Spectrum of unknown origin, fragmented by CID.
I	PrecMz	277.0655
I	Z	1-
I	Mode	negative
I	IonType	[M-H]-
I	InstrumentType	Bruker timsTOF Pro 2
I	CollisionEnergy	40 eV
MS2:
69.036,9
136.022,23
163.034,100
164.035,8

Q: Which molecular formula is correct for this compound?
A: C13H14N2O3S
Q: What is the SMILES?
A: Cc1ccc2nc(NC(=O)CCCC(=O)O)sc2c1
